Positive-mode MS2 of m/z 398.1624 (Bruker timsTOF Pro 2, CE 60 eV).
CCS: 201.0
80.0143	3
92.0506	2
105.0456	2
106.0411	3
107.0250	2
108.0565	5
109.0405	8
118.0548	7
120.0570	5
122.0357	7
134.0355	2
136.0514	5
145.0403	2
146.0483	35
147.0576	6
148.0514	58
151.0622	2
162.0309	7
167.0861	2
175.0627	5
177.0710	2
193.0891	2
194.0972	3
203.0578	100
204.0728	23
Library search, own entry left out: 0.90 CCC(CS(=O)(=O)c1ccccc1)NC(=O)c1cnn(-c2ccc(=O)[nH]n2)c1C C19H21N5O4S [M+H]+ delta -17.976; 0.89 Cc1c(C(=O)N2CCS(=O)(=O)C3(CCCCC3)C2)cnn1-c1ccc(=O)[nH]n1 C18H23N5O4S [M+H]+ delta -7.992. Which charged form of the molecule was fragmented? [M+H]+. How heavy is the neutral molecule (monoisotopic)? 397.1539. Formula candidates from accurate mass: C23H19N5O2 (+3.1 ppm), C15H26F2N3O5P (-6.8 ppm), C14H27N3O8S (+8.2 ppm), C17H30ClFNO4P (-8.5 ppm); 108 CHNOPSFCl formulas within 10 ppm. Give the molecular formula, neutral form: C23H19N5O2. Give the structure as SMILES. Cc1c(C(=O)N2CC(c3ccccc3)c3ccccc32)cnn1-c1ccc(=O)[nH]n1.
